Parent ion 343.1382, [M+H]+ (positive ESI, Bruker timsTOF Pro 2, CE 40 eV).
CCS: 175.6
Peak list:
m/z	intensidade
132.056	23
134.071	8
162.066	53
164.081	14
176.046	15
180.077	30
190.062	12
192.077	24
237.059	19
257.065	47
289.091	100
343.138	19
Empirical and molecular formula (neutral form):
C15H17F3N4O2
Note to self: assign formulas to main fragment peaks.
289.091 C11H12F3N4O2+; 257.065 C10H8F3N4O+; 192.077 C9H10N3O2+; 190.062 C9H8N3O2+; 176.046 C8H6N3O2+; 164.081 C8H10N3O+; 162.066 C8H8N3O+; 132.056 C7H6N3+
Predicted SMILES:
c12cnn(C)c1ncc(C(=O)N(CC1CC1)CC(F)(F)F)c2OC
